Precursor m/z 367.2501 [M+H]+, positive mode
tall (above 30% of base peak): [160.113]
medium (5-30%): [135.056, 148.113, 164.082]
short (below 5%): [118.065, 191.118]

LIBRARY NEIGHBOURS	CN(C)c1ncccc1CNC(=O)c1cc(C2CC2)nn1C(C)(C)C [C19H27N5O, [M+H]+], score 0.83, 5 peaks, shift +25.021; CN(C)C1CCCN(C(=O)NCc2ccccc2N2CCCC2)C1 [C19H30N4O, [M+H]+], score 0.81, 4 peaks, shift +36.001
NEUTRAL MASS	366.2420
FORMULA	C22H30N4O
SMILES	CC(C)(C)n1nc(C2CC2)cc1C(=O)NCc1ccccc1N1CCCC1
INSTRUMENT	Bruker timsTOF Pro 2
COLLISION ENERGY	40 eV
CCS	198.4
